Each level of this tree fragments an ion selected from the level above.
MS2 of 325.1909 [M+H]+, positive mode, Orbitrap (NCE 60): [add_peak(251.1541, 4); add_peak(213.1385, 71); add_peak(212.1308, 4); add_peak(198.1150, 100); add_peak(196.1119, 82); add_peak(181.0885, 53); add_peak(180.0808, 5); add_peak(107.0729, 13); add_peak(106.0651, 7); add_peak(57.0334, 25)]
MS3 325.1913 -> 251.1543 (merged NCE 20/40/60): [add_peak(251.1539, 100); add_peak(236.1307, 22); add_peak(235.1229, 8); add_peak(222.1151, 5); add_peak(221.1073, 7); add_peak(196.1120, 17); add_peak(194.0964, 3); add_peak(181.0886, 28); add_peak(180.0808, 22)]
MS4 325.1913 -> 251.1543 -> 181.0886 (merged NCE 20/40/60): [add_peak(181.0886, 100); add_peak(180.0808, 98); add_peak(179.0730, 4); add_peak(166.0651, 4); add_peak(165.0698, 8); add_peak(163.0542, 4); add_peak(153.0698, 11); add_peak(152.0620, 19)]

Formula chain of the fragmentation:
C20H25N2O2+ -(C3H6O2)-> C17H19N2+
{"formula": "C20H24N2O2", "smiles": "CCC(=O)Nc1ccc(-c2ccc(NC(=O)CC)c(C)c2)cc1C"}
